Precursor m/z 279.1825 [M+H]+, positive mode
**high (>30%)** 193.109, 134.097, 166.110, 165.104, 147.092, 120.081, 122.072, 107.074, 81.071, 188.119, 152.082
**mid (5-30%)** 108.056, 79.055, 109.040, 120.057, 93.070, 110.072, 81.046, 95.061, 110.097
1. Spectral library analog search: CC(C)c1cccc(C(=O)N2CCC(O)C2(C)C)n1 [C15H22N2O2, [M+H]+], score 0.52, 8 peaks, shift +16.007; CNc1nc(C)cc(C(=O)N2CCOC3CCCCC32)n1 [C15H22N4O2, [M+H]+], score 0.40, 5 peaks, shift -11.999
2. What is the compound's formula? C14H22N4O2
3. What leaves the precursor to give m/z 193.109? C5H10O
4. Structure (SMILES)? CN(C)C(=O)c1cncc(N(C)CC2CCCC2O)n1
5. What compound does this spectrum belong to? 6-{[(2-hydroxycyclopentyl)methyl](methyl)amino}-N,N-dimethylpyrazine-2-carboxamide
6. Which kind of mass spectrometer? Bruker timsTOF Pro 2
7. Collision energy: 40 eV
8. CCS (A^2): 165.4
